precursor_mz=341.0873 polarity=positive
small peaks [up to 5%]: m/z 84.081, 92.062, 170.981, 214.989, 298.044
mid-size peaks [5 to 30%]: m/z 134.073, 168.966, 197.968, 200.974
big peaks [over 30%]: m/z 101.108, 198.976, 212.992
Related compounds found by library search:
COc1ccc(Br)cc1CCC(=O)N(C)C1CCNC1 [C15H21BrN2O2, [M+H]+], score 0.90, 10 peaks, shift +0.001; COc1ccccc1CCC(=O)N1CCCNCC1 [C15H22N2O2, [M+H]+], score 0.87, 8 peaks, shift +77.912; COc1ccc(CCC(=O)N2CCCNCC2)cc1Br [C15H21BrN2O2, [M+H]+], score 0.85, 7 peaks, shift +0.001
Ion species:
[M+H]+
Identify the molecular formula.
C15H21BrN2O2
Which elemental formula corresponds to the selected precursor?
C15H22BrN2O2+
Fragment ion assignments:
212.992 C9H10BrO+; 198.976 C8H8BrO+; 101.108 C5H13N2+
Structure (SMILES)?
COc1ccc(Br)cc1CCC(=O)N1CCCNCC1
MS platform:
Bruker timsTOF Pro 2
Which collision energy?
40 eV
CCS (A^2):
163.0
